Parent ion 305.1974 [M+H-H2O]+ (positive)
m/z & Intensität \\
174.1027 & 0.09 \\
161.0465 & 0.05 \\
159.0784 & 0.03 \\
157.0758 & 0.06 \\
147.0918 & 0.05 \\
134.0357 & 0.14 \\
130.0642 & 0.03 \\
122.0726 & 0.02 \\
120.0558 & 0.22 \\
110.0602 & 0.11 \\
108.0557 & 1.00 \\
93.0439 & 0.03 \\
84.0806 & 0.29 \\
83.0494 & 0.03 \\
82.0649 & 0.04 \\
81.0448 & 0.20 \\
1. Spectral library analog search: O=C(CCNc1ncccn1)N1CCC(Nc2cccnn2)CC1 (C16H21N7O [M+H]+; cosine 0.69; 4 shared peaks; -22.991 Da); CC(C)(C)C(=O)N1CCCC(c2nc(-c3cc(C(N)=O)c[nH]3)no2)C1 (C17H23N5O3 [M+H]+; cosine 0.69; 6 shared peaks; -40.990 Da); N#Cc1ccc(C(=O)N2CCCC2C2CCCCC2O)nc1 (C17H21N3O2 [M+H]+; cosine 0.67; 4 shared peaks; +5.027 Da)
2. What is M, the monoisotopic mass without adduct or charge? 322.2005
3. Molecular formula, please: C16H26N4O3
4. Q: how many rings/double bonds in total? 6
5. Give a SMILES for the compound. COCCC(C)(O)CNC(=O)Nc1cc(C#N)cn1C(C)(C)C
6. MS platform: Bruker timsTOF Pro 2
7. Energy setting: 40 eV
8. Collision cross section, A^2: 179.2
